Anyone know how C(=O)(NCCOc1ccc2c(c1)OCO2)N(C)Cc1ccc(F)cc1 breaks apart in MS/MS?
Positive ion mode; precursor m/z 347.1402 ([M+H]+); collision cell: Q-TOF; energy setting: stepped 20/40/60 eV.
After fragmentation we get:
83.0292[0.053] | 99.0555[0.022] | 109.0452[1.000] | 209.1094[0.745]
